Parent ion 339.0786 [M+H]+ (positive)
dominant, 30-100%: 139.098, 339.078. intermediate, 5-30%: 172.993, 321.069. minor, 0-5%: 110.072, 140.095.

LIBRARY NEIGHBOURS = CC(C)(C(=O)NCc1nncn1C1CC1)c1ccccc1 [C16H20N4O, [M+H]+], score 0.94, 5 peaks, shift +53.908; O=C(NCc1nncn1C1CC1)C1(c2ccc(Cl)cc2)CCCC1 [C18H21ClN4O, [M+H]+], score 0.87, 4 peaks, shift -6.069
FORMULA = C15H16Cl2N4O
PRECURSOR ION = C15H17Cl2N4O+
SMILES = CC(C(=O)N1CCC(c2nnc[nH]2)C1)c1ccc(Cl)c(Cl)c1
INSTRUMENT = Bruker timsTOF Pro 2
COLLISION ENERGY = 20 eV
CCS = 250.4
